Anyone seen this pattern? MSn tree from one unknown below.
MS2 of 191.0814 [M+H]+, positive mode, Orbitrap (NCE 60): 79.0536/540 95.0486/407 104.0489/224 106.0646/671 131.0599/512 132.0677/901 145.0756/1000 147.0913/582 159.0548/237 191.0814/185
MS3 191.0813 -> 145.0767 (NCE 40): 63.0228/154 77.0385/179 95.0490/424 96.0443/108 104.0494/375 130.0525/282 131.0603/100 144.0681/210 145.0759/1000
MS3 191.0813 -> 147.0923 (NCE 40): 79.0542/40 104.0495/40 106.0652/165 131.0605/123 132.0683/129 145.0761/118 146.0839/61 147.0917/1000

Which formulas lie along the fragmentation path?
C10H11N2O2+ -(CH2O2)-> C9H9N2+
C10H11N2O2+ -(CO2)-> C9H11N2+
Q: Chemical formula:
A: C10H10N2O2
Q: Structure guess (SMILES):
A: Cc1nc2ccc(C(=O)O)cc2n1C
